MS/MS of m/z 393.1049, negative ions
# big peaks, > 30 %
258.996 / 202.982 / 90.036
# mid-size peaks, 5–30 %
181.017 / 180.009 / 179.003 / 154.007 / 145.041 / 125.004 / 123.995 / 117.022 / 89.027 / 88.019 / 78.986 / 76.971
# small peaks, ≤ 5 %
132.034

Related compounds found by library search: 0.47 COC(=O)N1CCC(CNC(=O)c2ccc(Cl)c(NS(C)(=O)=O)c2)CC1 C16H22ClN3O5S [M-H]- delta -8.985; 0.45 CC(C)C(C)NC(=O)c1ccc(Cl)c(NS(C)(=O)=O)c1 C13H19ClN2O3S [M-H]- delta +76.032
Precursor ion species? [M-H]-
Chemical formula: C19H23ClN2O3S
Precursor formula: C19H22ClN2O3S-
Proposed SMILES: CC(C)C(CNC(=O)c1ccc(Cl)c(NS(C)(=O)=O)c1)c1ccccc1
Instrument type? Bruker timsTOF Pro 2
CE: 60 eV
CCS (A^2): 193.8
